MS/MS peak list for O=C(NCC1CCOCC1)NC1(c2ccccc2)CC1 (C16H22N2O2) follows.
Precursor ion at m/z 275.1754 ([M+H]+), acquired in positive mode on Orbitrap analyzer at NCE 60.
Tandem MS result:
mz,intensity
56.0496,83
69.0700,13
81.0701,11
91.0545,18
99.0808,31
115.0546,55
117.0703,81
134.0970,100
